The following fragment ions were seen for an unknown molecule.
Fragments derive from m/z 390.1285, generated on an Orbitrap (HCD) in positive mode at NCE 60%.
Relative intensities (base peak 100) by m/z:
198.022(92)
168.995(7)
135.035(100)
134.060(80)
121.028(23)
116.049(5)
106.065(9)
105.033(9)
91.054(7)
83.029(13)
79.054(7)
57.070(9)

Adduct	[M+H]+
Neutral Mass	389.1209
Precursor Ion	C19H21FN3O3S+
Fragments	135.035 C7H4FN2+; 79.054 C6H7+; 57.070 C4H9+
Diagnostic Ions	57.070 = butyl cation
Formula	C19H20FN3O3S
Rdbe	11
Groups	sulfonamide; benzene ring; aryl fluoride
Name	N-BUTYL-2-[3-(4-FLUOROPHENYL)-1,2,4-OXADIAZOL-5-YL]-N-METHYLBENZENE-1-SULFONAMIDE
Smiles	CCCCN(C)S(=O)(=O)c1ccccc1-c1nc(-c2ccc(F)cc2)no1
